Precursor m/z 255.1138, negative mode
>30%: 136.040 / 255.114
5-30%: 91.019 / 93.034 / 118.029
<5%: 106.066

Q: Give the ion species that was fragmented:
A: [M-H-H2O]-
Q: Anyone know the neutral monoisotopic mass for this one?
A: 274.1317
Q: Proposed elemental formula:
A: C15H18N2O3
Q: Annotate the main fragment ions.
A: 136.040 C7H6NO2-; 118.029 C7H4NO-; 93.034 C6H5O-
Q: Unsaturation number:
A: 8
Q: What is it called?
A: 1-acetyl-N-(4-hydroxy-2,3-dihydro-1H-inden-1-yl)azetidine-3-carboxamide
Q: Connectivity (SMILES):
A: c12cccc(O)c1CCC2NC(=O)C1CN(C(C)=O)C1
Q: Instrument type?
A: Bruker timsTOF Pro 2
Q: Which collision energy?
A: 20/40/60 eV combined
Q: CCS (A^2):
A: 163.6
